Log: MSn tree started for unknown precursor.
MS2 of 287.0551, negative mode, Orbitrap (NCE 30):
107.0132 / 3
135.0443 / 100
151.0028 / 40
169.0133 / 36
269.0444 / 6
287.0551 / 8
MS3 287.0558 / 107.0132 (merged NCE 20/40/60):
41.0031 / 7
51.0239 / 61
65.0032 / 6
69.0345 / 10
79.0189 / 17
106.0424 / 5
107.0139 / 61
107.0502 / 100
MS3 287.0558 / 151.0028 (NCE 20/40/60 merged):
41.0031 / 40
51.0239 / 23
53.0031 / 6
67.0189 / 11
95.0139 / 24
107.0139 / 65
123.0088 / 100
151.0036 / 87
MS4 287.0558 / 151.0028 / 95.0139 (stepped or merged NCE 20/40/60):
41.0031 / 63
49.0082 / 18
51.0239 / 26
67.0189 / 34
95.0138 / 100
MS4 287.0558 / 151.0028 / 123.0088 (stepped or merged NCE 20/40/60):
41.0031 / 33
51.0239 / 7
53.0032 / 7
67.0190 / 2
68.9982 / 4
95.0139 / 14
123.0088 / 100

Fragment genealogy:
C15H11O6-, minus C9H8O4 gives C6H3O2-
C15H11O6-, minus C8H8O2 gives C7H3O4-, minus C2O2 gives C5H3O2-
C15H11O6-, minus C8H8O2 gives C7H3O4-, minus CO gives C6H3O3-
ADDUCT	[M-H]-
FORMULA	C15H12O6
CLASS	Phenylpropanoids and polyketides > Flavonoids
NP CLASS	Shikimates and Phenylpropanoids > Flavonoids
SMILES	O=C1CC(c2ccc(O)c(O)c2)Oc2c1ccc(O)c2O
NAME	Isookanin
